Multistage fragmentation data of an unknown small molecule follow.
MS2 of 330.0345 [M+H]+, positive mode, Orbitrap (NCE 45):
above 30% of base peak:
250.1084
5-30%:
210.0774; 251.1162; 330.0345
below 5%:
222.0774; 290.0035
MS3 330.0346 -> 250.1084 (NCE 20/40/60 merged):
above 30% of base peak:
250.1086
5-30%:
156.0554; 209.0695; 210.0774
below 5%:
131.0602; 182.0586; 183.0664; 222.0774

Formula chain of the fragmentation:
C14H13BrN5+ -(BrH)-> C14H12N5+
FORMULA	C14H12BrN5
SMILES	Brc1ccccc1Nc1ncnc2c1ncn2C1CC1
NAME	N-(2-bromophenyl)-9-cyclopropyl-9H-purin-6-amine
